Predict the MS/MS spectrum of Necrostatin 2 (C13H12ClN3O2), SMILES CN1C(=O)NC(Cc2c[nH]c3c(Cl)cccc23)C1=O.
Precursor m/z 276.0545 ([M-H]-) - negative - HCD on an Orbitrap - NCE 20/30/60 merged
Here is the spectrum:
major (>30%) | 41.9982 [CNO-] 113.0353 [C4H5N2O2-] 276.0537 [C13H11ClN3O2-]
moderate (5-30%) | 44.0139 [CH2NO-]
